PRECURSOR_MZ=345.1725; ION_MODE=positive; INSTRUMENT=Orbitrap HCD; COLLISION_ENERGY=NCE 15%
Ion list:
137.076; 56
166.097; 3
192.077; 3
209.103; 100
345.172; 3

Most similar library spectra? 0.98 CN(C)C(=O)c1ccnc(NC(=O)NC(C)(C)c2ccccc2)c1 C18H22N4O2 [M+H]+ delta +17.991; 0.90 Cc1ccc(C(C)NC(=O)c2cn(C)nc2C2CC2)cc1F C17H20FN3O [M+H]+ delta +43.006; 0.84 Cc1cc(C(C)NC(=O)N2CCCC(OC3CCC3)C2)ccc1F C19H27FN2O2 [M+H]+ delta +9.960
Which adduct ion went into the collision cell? [M+H]+
Theoretical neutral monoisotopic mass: 344.1649
Which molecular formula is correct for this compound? C18H21FN4O2
Which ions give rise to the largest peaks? 209.103 C9H13N4O2+; 166.097 C8H12N3O+; 137.076 C9H10F+
Can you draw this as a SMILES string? Cc1cc(F)ccc1C(C)NC(=O)Nc1ccc(C(=O)N(C)C)cn1
